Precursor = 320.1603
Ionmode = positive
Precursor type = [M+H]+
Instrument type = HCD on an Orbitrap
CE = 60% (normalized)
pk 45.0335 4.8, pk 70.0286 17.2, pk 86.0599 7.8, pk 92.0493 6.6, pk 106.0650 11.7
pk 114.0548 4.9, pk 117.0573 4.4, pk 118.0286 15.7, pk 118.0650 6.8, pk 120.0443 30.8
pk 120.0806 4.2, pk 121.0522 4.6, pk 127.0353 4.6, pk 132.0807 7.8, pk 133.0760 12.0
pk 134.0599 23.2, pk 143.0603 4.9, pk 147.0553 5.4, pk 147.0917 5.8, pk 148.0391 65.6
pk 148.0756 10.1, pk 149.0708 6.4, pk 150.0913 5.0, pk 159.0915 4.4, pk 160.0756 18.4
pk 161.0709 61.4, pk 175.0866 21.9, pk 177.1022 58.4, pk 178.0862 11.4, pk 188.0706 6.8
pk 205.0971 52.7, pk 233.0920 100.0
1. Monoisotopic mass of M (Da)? 319.1532
2. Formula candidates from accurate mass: C16H21N3O4 (-0.6 ppm), C13H25ClF3NO2 (+1.4 ppm), C8H23ClFN7O3 (-1.5 ppm), C11H22ClN7O2 (+2.1 ppm), C11H21F4N3O3 (+3.5 ppm); 18 CHNOPSFCl formulas within 5 ppm
3. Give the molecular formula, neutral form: C16H21N3O4
4. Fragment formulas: 233.0920 C12H13N2O3+; 205.0971 C11H13N2O2+; 177.1022 C10H13N2O+; 175.0866 C10H11N2O+; 161.0709 C9H9N2O+; 160.0756 C10H10NO+; 148.0391 C8H6NO2+; 120.0443 C7H6NO+
5. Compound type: Benzoic acids and derivatives
6. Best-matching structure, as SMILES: O=C(c1cc(N)cc(C(=O)N2CCOCC2)c1)N1CCOCC1
7. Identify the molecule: 3,5-bis(4-morpholinylcarbonyl)phenylamine
